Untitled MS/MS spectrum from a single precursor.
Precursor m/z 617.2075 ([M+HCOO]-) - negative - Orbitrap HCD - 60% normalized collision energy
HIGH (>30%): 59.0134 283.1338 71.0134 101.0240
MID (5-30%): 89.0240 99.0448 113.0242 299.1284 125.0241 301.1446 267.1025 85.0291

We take [M+HCOO]-, so the intact neutral weighs 617.2075 - 44.9982 = 572.2093 Da.
5 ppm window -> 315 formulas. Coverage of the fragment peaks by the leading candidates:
C23H28N10O8 +0.2 ppm, 100%
C32H38Cl2O5 -0.6 ppm, 100%
C26H36O14 -2.1 ppm, 100%
Tied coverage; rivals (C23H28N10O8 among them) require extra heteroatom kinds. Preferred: C26H36O14, -2.1 ppm, RDBE 9.
The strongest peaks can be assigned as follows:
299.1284 C18H19O4-, loss of C9H18O12
283.1338 C18H19O3-, loss of C9H18O13
125.0241 C6H5O3-, loss of C21H32O13
113.0242 C5H5O3-, loss of C22H32O13; hexuronic-acid or hexose ring fragment
101.0240 C4H5O3-, loss of C23H32O13
99.0448 C5H7O2-, loss of C22H30O14
89.0240 C3H5O3-, loss of C24H32O13
71.0134 C3H3O2-, loss of C24H34O14
59.0134 C2H3O2-, loss of C25H34O14; acetate or sugar cross-ring ion
Fragment-to-structure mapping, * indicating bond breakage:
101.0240 *C(O)C(O)C(*)CO
71.0134 *C(O)C(*)CO
The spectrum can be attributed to Eurycomanol 2-O-, C26H36O14, C1(O)C(=C)C2(O)C(O)C(=O)OC3CC4C(C)=CC(OC5OC(CO)C(O)C(O)C5O)C(O)C4(C)C4C1(O)OCC342.
NPClassifier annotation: Terpenoids; Triterpenoids
Family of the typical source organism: Simaroubaceae
